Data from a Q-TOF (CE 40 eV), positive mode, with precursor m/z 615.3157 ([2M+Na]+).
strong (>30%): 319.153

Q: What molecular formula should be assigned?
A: C17H20N4O
